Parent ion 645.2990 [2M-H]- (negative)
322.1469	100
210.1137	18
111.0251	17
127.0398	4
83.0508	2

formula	C17H22FNO4
fragments	210.1137 C11H16NO3-; 127.0398 C6H7O3-; 111.0251 C6H4FO-
smiles	C(=O)(CC(C)CC(=O)O)N1CCC(Oc2ccc(F)cc2)CC1
instrument	Bruker timsTOF Pro 2
collision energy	20/40/60 eV combined
ccs	248.8
